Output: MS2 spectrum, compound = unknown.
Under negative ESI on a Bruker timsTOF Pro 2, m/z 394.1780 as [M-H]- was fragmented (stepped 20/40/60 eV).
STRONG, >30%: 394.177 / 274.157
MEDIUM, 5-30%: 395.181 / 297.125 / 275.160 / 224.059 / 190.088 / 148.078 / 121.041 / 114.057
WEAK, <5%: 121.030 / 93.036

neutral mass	395.1845
fragments	274.157 C15H20N3O2-, 190.088 C11H12NO2-, 148.078 C9H10NO-, 121.041 C6H5N2O-, 93.036 C6H5O-
formula	C22H25N3O4
rdbe	12
smiles	O=C(NCc1ccc(OCC2CC2)nc1)C1CCCN1C(=O)c1ccccc1O
name	N-{[6-(cyclopropylmethoxy)pyridin-3-yl]methyl}-1-(2-hydroxybenzoyl)pyrrolidine-2-carboxamide
